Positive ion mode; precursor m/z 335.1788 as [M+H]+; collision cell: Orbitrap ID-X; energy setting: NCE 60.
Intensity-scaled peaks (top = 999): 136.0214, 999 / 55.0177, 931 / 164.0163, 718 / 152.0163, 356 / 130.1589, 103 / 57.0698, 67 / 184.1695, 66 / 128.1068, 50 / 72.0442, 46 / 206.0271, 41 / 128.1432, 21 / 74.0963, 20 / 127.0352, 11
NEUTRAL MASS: 334.1715
FRAGMENTS: 164.0163 C8H6NOS+; 136.0214 C7H6NS+; 55.0177 C3H3O+
FORMULA: C18H26N2O2S
GROUPS: amide; benzene ring; thiazole
SMILES: CCCCN(CCCC)C(=O)CCn1c(=O)sc2ccccc21
